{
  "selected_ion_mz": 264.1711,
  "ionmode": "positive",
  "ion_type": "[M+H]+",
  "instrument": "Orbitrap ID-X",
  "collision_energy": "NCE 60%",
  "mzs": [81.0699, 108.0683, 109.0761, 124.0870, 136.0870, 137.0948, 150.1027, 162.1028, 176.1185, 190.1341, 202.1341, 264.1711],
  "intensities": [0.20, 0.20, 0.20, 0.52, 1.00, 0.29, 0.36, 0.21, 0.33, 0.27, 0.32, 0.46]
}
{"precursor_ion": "C14H22N3O2+", "fragments": "150.1027 C8H12N3+, 136.0870 C7H10N3+, 124.0870 C6H10N3+", "formula": "C14H21N3O2", "smiles": "CCc1cc(N2CCCC(CCC(=O)O)C2)ncn1"}
